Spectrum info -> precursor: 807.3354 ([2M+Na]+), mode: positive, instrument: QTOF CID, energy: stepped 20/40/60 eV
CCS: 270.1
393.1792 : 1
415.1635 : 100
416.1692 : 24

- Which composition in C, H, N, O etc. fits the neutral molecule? C23H24N2O4
